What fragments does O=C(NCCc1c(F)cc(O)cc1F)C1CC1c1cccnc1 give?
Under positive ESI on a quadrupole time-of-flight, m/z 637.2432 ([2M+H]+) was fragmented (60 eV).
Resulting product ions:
118.065 8 C8H8N+
118.067 9
120.082 5
146.060 35 C9H8NO+
157.045 5
319.125 100 C17H17F2N2O2+
